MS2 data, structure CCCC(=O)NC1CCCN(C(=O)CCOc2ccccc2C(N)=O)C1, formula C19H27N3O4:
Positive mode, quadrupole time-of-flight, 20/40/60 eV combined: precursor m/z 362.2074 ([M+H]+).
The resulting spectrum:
84.0813 52 / 121.0288 12 / 138.0923 12 / 147.0446 9
154.1233 100 / 171.1496 9 / 175.0395 11 / 204.1025 11
225.1602 43 / 257.1292 7 / 258.1141 13 / 275.1393 64
276.1235 53 / 345.1812 18 / 362.2086 23
Ion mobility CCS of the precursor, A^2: 182.6
